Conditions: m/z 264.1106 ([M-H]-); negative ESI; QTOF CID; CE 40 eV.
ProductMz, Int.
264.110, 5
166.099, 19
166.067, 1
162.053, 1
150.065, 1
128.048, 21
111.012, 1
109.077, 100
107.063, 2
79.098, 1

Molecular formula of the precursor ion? C11H14N5O3-
MS2 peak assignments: 166.099 C8H12N3O-; 128.048 C4H6N3O2-; 109.077 C6H9N2-
Peak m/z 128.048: C4H6N3O2-
Which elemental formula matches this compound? C11H15N5O3
Give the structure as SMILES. N(C)(Cc1noc(O)n1)C(=O)c1cnn(C)c1CC
